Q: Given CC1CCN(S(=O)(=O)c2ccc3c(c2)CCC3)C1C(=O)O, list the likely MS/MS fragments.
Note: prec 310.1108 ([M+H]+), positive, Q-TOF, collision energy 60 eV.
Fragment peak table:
LARGE [>30%]: [91.0546 [C7H7+] / 115.0547 [C9H7+] / 117.0705 [C9H9+]]
SMALL [<5%]: [84.0811 [C5H10N+]]
Collision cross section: 167.1
